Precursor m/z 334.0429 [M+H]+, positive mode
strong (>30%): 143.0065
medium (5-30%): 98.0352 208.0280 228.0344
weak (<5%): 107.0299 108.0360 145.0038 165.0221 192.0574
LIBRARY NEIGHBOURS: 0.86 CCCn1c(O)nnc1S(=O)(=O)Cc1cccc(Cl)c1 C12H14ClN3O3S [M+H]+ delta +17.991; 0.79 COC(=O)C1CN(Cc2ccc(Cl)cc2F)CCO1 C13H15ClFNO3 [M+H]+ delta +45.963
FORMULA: C12H13ClFN3O3S
FRAGMENTS: 143.0065 C7H5ClF+, 98.0352 C3H4N3O+
SMILES: CCCn1c(O)nnc1S(=O)(=O)Cc1ccc(F)cc1Cl
NAME: 5-[(2-chloro-4-fluorophenyl)methanesulfonyl]-4-propyl-4H-1,2,4-triazol-3-ol
INSTRUMENT: Bruker timsTOF Pro 2
COLLISION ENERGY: 40 eV
CCS: 164.1
